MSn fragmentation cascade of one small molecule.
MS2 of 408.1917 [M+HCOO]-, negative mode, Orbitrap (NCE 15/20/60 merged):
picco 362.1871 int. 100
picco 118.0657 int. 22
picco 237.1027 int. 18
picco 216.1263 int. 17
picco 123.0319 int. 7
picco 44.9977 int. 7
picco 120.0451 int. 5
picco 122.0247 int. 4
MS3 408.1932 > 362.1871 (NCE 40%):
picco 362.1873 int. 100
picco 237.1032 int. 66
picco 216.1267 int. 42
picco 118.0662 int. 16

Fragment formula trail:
C23H26N3O4- -(CH2O2)-> C22H24N3O2-
FORMULA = C22H25N3O2
SMILES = c1cccc2c1CCN2C(=O)c1ccc(NC(=O)CCC2CCNC2)cc1
